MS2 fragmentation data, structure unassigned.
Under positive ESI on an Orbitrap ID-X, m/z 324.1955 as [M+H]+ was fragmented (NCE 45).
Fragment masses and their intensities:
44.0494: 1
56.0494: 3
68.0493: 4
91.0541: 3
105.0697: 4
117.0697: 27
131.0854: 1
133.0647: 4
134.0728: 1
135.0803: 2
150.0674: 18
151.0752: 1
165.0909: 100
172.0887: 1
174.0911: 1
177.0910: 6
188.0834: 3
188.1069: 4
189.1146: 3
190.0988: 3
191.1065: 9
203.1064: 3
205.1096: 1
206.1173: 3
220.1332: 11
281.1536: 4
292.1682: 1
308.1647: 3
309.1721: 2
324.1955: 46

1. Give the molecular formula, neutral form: C21H25NO2
2. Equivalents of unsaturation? 10
3. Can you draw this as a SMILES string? COc1cc2c(cc1OC)C1CC(c3ccccc3)CCN1CC2
